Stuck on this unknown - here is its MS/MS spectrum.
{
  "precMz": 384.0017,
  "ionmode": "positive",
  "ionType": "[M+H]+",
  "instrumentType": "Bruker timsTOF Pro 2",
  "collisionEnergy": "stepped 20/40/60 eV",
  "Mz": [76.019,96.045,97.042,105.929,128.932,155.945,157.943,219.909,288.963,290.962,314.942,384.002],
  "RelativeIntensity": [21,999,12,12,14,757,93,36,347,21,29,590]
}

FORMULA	C14H14BrN3O3S
NAME	3-bromo-5-{[3-(pyridin-4-yloxy)pyrrolidin-1-yl]sulfonyl}pyridine
SMILES	O=S(=O)(c1cncc(Br)c1)N1CCC(Oc2ccncc2)C1
